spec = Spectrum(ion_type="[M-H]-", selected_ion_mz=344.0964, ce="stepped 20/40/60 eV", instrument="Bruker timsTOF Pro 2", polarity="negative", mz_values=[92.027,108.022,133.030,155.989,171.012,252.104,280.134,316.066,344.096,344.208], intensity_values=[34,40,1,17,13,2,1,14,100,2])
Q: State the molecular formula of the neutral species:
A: C18H19NO4S
Q: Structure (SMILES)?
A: C1CCC1(NC(=O)CS(=O)(=O)c1ccc(O)cc1)c1ccccc1
